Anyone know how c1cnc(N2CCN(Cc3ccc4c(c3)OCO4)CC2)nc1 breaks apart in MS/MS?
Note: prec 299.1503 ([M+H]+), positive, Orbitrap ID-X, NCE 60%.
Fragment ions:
77.0382 6.9 (C6H5+) | 79.0538 11.6 (C6H7+) | 95.0488 9.0 (C6H7O+) | 105.0332 6.4 (C7H5O+) | 135.0437 100.0 (C8H7O2+)
